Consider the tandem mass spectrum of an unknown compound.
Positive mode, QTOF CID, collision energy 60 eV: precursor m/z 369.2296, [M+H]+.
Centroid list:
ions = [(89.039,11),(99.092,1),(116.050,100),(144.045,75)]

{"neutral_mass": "368.2212", "fragments": "144.045 C9H6NO+, 116.050 C8H6N+", "formula": "C21H28N4O2", "rdbe": "10", "name": "N-cyclohexyl-2-[4-(1H-indole-6-carbonyl)piperazin-1-yl]acetamide", "smiles": "O=C(CN1CCN(C(=O)c2ccc3cc[nH]c3c2)CC1)NC1CCCCC1"}
